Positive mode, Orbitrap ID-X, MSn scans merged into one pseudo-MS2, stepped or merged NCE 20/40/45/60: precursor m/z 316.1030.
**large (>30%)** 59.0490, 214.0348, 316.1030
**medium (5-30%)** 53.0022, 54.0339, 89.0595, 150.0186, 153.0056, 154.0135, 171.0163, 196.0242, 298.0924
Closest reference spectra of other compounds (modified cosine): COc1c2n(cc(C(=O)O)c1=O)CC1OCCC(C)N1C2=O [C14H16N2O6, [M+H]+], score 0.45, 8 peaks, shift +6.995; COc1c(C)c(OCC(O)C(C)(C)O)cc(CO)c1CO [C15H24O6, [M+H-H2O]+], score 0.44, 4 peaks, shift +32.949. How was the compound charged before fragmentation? [M+H]+. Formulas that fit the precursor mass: C9H14ClN9O2 (-0.6 ppm), C13H17NO8 (+1.0 ppm), C13H21Cl2F2NO (-3.5 ppm); 21 CHNOPSFCl formulas within 5 ppm. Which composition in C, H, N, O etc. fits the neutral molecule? C13H17NO8. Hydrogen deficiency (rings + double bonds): 6. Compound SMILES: c1(C(=O)O)cn(CC(OC)OC)c(C(=O)OC)c(OC)c1=O.
